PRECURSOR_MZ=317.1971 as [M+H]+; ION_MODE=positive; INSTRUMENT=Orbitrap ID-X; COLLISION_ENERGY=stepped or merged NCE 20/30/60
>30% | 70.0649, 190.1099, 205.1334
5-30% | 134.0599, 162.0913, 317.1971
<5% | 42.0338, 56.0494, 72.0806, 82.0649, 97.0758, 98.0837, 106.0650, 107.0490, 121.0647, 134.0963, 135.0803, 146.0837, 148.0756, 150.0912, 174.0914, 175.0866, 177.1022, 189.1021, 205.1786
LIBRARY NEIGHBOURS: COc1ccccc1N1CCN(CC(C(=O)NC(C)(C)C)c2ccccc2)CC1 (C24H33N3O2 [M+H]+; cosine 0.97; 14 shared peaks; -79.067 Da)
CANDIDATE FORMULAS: C17H24N4O2 (-0.3 ppm), C12H27F3N4S (-3.3 ppm), C16H28O6 (+3.9 ppm); 12 CHNOPSFCl formulas within 5 ppm
FORMULA: C17H24N4O2
SMILES: C1CN(c2ccccc2OC)CCN1Cc1nc(C(C)C)no1
NAME: 1-(2-methoxyphenyl)-4-{[3-(propan-2-yl)-1,2,4-oxadiazol-5-yl]methyl}piperazine
